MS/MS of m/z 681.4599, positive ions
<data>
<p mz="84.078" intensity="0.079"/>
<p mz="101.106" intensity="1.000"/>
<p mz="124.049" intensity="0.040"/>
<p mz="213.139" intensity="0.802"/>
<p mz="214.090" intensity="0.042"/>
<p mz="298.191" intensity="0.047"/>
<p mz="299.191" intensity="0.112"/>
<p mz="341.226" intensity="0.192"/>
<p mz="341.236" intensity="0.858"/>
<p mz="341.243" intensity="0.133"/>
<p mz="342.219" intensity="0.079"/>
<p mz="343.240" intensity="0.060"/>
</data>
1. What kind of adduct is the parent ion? [2M+H]+
2. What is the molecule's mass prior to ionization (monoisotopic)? 340.2263
3. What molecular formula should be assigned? C20H28N4O
4. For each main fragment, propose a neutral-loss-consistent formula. 341.236 C20H29N4O+, 213.139 C14H17N2+, 101.106 C5H13N2+
5. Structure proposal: CN1CCN(C(=O)Cc2ccc(NC3CCCC(C#N)C3)cc2)CC1
6. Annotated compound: 3-({4-[2-(4-methylpiperazin-1-yl)-2-oxoethyl]phenyl}amino)cyclohexane-1-carbonitrile
7. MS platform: Bruker timsTOF Pro 2
8. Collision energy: 60 eV
9. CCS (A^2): 267.0
